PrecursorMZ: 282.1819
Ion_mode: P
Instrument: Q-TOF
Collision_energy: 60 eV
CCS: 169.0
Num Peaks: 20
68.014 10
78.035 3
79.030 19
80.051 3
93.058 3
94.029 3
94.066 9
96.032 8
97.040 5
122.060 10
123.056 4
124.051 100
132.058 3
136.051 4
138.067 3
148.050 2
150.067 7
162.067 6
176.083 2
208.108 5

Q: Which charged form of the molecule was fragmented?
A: [M+H]+
Q: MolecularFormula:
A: C14H23N3O3
Q: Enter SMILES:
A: c1(OCC)cc(N2CC(COC)OC(C)(C)C2)ncn1
Q: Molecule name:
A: 4-(6-ethoxypyrimidin-4-yl)-6-(methoxymethyl)-2,2-dimethylmorpholine
